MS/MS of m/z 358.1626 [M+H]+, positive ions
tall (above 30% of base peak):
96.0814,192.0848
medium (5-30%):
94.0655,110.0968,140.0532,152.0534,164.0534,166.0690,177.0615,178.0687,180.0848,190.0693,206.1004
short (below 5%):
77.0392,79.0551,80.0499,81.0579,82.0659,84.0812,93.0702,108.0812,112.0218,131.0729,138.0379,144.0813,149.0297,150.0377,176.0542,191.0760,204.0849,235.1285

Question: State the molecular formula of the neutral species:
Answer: C16H27N3O2S2
Question: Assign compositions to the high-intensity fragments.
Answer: 206.1004 C12H16NS+, 192.0848 C11H14NS+, 178.0687 C10H12NS+, 177.0615 C10H11NS+, 164.0534 C9H10NS+, 140.0532 C7H10NS+, 110.0968 C7H12N+, 96.0814 C6H10N+
Question: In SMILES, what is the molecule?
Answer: CN(C)S(=O)(=O)CCN1CCC(c2nc3c(s2)CCCC3)CC1
Question: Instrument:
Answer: Bruker timsTOF Pro 2
Question: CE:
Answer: 60 eV
Question: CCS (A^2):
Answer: 179.4
